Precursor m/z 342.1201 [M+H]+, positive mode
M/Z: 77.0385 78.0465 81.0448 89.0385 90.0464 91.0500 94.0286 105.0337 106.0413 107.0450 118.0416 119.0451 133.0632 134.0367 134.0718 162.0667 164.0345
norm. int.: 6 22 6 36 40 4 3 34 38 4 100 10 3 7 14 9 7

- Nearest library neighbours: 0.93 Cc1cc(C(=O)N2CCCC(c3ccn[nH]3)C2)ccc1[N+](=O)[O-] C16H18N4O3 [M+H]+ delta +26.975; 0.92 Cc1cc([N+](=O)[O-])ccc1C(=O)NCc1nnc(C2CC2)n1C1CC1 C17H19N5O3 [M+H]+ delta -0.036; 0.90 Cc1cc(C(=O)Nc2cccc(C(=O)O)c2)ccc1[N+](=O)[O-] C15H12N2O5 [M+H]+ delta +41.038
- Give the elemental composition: C16H15N5O4
- Fragment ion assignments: 118.0416 C6H4N3+; 106.0413 C5H4N3+; 90.0464 C7H6+
- Which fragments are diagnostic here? 105.0337 = benzoyl, 77.0385 = phenyl
- Exam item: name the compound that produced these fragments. N-{2-[5-(furan-2-yl)-4H-1,2,4-triazol-3-yl]ethyl}-2-methyl-4-nitrobenzamide
- Annotation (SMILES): Cc1cc([N+](=O)[O-])ccc1C(=O)NCCc1nnc(-c2ccco2)[nH]1
- Which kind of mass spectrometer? Bruker timsTOF Pro 2
- Energy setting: 60 eV
- Collision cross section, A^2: 183.4
